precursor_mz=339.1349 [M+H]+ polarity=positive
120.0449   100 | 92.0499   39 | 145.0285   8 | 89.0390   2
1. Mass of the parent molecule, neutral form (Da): 338.1267
2. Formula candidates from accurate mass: C19H18N2O4 (+2.9 ppm), C14H19ClN6O2 (+5.4 ppm), C12H15FN8O3 (+7.4 ppm); 70 CHNOPSFCl formulas within 10 ppm
3. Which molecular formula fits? C19H18N2O4
4. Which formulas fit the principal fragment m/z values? 145.0285 C9H5O2+, 120.0449 C7H6NO+, 92.0499 C6H6N+
5. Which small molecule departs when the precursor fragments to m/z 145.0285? C10H14N2O2
6. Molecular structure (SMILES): O=C(NCCCO)c1ccc(NC(=O)c2coc3ccccc23)cc1
7. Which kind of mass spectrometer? Bruker timsTOF Pro 2
8. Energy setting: 60 eV
9. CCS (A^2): 184.6
